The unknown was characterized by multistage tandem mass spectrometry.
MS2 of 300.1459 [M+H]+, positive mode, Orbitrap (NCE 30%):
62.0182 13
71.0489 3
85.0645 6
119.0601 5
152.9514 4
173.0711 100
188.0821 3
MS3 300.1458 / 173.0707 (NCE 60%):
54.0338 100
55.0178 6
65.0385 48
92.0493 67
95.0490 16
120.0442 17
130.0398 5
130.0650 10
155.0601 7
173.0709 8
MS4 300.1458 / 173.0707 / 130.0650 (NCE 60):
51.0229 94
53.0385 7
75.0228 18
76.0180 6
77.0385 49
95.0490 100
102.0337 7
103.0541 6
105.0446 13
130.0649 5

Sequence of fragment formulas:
C15H18N5O2+, minus C5H9N3O gives C10H9N2O+, minus CHNO gives C9H8N+
Which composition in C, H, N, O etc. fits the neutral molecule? C15H17N5O2. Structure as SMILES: CC(O)Cc1cn(CCc2nc3ccccc3c(=O)[nH]2)nn1.
